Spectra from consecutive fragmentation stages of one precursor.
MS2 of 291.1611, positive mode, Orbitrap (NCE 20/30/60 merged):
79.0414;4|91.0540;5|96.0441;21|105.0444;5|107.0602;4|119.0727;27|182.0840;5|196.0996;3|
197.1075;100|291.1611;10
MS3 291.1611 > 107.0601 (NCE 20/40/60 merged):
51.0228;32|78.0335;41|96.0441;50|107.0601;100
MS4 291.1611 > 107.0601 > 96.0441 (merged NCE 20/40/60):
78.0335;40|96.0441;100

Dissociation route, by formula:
C18H19N4+ -(C12H12N2)-> C6H7N2+
Adduct: [M+H]+
Formula: C18H18N4
Smiles: c1ccc(NCc2ccc(CNc3ccccn3)cc2)nc1
